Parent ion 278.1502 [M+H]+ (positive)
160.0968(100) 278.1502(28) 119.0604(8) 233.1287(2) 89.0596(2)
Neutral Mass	277.1426
Formula	C14H19N3O3
Fragments	160.0968 C7H14NO3+; 119.0604 C7H7N2+
Smiles	CC(O)C(=O)NC(C)(CO)Cn1cnc2ccccc21
Instrument	Orbitrap ID-X
Collision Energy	NCE 20
